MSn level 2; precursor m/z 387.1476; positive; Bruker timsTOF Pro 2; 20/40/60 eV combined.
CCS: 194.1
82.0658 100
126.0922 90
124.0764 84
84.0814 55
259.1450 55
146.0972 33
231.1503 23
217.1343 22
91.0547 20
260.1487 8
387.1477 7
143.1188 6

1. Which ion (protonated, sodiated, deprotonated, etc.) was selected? [M+H]+
2. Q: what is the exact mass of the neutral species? 386.1397
3. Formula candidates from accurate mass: C16H26ClF3N2OS (-0.8 ppm), C21H23ClN2O3 (+1.6 ppm), C14H19F5N4O3 (+6.7 ppm), C13H28FN4O2PS2 (+7.2 ppm), C12H16F2N10O3 (+7.3 ppm); 123 CHNOPSFCl formulas within 10 ppm
4. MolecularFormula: C21H23ClN2O3
5. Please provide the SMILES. c1(OC(C(=O)NC2CCN(C(C)=O)CC2)c2ccccc2)ccc(Cl)cc1
